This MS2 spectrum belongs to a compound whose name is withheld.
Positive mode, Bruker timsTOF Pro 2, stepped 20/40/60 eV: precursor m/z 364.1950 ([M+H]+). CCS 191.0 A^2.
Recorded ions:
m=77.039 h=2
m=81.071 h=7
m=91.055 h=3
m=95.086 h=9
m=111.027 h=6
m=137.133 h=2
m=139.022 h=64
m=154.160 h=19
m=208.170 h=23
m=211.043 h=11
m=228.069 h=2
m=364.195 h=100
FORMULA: C20H29NO3S
SMILES: Cc1ccc(S(=O)(=O)CCC(=O)N2CCCC2C2CCCCC2)cc1
